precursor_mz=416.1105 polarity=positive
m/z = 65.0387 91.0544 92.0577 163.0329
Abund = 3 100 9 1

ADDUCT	[M+H]+
FORMULA	C20H21N3O3S2
FRAGMENTS	91.0544 C7H7+
DIAGNOSTIC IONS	91.0544 = benzyl/tropylium
NAME	1-benzyl-N-(3-methyl-1,1-dioxo-1lambda6-thiolan-3-yl)-3-(thiophen-2-yl)-1H-pyrazole-4-carboxamide
SMILES	CC1(NC(=O)c2cn(Cc3ccccc3)nc2-c2cccs2)CCS(=O)(=O)C1
INSTRUMENT	Bruker timsTOF Pro 2
COLLISION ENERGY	60 eV
CCS	199.3
